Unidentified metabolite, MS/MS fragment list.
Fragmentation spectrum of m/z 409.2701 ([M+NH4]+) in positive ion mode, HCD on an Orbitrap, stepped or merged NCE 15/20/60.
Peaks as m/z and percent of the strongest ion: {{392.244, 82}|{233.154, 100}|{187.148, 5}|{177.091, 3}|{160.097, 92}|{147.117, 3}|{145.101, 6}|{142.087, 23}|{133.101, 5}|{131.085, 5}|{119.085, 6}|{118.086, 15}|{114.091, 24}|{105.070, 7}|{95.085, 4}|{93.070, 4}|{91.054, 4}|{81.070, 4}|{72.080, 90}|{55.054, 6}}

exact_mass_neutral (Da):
391.2359
Ion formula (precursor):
C22H37N2O5+
Peak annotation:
392.244 C22H34NO5+, 233.154 C15H21O2+, 160.097 C7H14NO3+, 114.091 C6H12NO+, 72.080 C4H10N+
How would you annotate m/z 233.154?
C15H21O2+
Annotated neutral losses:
H3N (ammonia from the adduct) to 392.244
What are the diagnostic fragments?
72.080 = valine immonium
State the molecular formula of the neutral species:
C22H33NO5
DBE:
7
What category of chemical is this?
Organoheterocyclic compounds / Naphthofurans
Natural-product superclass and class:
Terpenoids > Sesquiterpenoids > Drimane sesquiterpenoids
Which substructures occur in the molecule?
ester, lactone, amide
Inferred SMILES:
CC(=O)NC(C(=O)OC1CCC(C)(C)C2CC=C3C(=O)OCC3C12C)C(C)C
Identify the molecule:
Berkedrimane A
Natural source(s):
Penicillium solitum
